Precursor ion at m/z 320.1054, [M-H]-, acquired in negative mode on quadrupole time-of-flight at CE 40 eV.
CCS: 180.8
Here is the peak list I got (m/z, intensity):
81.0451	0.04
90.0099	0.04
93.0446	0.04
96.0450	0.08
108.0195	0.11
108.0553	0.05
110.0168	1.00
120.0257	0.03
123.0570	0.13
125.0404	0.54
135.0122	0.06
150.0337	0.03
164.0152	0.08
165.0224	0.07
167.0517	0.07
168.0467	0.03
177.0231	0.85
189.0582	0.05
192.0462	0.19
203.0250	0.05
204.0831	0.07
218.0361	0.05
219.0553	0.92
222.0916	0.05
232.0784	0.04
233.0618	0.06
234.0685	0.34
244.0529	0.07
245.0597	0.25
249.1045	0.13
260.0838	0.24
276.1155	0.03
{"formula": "C15H16FN3O4", "smiles": "COc1cc(C(=O)Nc2cnn(C(C)(C)C(=O)O)c2)ccc1F"}
